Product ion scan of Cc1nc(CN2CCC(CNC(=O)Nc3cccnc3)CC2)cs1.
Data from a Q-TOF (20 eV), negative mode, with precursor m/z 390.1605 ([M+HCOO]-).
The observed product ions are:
[93.046, 100] [344.155, 79] [345.154, 8] [345.164, 6]
